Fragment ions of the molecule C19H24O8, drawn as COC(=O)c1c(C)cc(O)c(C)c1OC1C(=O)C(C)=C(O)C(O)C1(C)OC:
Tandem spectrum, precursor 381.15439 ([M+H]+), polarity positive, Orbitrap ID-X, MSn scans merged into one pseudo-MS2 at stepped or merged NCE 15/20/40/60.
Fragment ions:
**less abundant (5-30%)** 79.05413 [C6H7+],245.11752 [C15H17O3+],273.11255 [C16H17O4+]
**abundant (>30%)** 77.03854 [C6H5+],107.04912 [C7H7O+],153.05474 [C8H9O3+],165.05484 [C9H9O3+],349.12865 [C18H21O7+]
